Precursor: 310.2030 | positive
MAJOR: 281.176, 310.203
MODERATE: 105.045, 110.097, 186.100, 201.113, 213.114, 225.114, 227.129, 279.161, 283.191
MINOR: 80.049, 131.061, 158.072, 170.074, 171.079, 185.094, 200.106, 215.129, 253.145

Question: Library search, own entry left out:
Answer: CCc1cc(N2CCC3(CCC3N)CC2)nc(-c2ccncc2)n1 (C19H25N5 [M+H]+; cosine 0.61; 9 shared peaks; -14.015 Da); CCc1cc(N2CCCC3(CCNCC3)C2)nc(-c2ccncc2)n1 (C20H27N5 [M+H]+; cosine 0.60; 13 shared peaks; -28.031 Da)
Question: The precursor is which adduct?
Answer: [M+H]+
Question: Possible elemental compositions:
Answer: C15H32FNS2 (-1.0 ppm), C18H23N5 (+1.2 ppm), C10H27N7O2S (+3.3 ppm), C17H28ClN3 (-4.7 ppm); 16 CHNOPSFCl formulas within 10 ppm
Question: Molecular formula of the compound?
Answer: C18H23N5
Question: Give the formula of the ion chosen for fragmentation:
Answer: C18H24N5+
Question: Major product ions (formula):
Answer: 283.191 C17H23N4+; 281.176 C17H21N4+; 227.129 C13H15N4+; 225.114 C13H13N4+; 213.114 C12H13N4+; 201.113 C11H13N4+; 110.097 C7H12N+; 105.045 C6H5N2+
Question: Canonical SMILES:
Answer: CCc1cc(N2CCCC3(CNC3)C2)nc(-c2ccncc2)n1
Question: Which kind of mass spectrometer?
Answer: Bruker timsTOF Pro 2
Question: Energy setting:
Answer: 20/40/60 eV combined
Question: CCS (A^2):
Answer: 181.9
